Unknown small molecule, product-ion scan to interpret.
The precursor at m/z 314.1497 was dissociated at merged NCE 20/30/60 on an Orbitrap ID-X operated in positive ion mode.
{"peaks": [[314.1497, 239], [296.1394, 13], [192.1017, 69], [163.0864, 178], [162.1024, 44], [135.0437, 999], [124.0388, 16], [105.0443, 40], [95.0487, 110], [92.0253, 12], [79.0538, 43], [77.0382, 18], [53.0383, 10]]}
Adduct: [M+H]+
Neutral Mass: 313.1426
Precursor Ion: C17H20N3O3+
Fragments: 163.0864 C9H11N2O+; 135.0437 C8H7O2+; 95.0487 C6H7O+
Diagnostic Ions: 135.0437 = methylenedioxybenzyl or methoxybenzoyl
Formula: C17H19N3O3
Rdbe: 10
Groups: amide; methoxy; benzene ring; pyridine
Smiles: COc1ccccc1C(=O)NCCCNC(=O)c1ccccn1
